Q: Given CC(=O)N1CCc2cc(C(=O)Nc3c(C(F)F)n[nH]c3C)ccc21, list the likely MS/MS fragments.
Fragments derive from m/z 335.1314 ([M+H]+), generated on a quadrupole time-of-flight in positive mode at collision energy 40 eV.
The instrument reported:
<mz_array>118.066 136.051 146.061 154.042 188.072 197.109 210.103 211.110 226.102 253.110 254.094 295.120</mz_array>
<intensity_array>4 2 31 5 22 5 3 2 2 100 2 4</intensity_array>
